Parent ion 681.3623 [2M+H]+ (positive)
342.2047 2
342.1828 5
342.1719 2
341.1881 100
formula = C20H24N2O3
instrument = Bruker timsTOF Pro 2
collision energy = 20 eV
ccs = 269.6
